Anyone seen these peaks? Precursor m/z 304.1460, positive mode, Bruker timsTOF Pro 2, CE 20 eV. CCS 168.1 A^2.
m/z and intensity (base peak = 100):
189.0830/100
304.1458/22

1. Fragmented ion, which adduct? [M+H]+
2. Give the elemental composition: C16H18FN3O2
3. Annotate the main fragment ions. 189.0830 C11H10FN2+
4. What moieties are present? amide; benzene ring; imidazole; aryl fluoride
5. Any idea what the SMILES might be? n1(C)ccnc1C(NC(=O)C1CCCO1)c1ccc(F)cc1
